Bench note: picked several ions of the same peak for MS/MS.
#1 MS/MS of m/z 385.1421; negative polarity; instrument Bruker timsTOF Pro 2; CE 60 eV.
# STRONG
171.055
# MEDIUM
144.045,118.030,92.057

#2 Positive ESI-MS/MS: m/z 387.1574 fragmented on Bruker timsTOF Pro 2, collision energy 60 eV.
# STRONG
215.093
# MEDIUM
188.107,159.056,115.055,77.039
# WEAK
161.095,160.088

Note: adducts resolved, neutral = 386.1494 from 385.1421 as [M-H]-; 386.1501 from 387.1574 as [M+H]+.
Provide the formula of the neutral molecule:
C21H18N6O2
Fragment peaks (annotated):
from the [M-H]- precursor, 171.055 C10H7N2O-, 118.030 C7H4NO-
Best-matching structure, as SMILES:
Cc1nnc(-c2cccc(NC(=O)c3ccc(=O)n(-c4ccccc4)n3)c2)n1C
